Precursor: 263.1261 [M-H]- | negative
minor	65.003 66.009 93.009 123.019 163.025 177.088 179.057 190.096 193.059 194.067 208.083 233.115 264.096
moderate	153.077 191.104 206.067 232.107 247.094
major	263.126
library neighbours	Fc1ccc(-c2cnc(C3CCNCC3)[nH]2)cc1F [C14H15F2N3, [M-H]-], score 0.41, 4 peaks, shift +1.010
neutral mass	264.1335
candidate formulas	C11H16N6O2 (-0.4 ppm), C13H19F3O2 (-1.3 ppm), C11H24N2OS2 (+1.4 ppm), C10H20N2O6 (+4.7 ppm), C8H17FN6O3 (-4.7 ppm); 7 CHNOPSFCl formulas within 5 ppm
formula	C11H16N6O2
smiles	[nH]1c(N2CCNCC2)nc2nc(COC)cc(=O)n12
instrument	Orbitrap ID-X
collision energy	NCE 20/60 merged
